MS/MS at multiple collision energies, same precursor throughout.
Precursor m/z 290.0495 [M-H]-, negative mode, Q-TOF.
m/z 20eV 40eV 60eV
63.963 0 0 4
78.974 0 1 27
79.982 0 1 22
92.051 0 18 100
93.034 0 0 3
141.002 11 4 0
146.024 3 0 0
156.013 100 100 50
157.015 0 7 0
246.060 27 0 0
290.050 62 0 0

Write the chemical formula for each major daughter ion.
246.060 C13H12NO2S-; 156.013 C6H6NO2S-; 141.002 C6H5O2S-; 79.982 H2NO2S-; 78.974 HNO2S-
Anyone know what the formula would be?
C14H13NO4S
Best-matching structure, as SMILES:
O=C(O)c1ccc(CNS(=O)(=O)c2ccccc2)cc1
Name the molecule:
4-(benzenesulfonamidomethyl)benzoic acid
